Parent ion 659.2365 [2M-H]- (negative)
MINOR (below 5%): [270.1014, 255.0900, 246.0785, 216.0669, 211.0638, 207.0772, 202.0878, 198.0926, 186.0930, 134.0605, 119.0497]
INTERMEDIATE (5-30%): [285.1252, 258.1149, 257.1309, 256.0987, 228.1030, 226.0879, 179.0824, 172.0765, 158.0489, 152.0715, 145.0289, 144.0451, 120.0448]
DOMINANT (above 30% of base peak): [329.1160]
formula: C17H18N2O5
fragments: 329.1160 C17H17N2O5-; 285.1252 C16H17N2O3-; 256.0987 C15H14NO3-
smiles: Cc1cc(C2(NC(=O)c3cccc(C(=O)O)c3)CCOCC2)on1
name: 3-{[4-(3-methyl-1,2-oxazol-5-yl)oxan-4-yl]carbamoyl}benzoic acid
instrument: Bruker timsTOF Pro 2
collision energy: 60 eV
ccs: 253.8
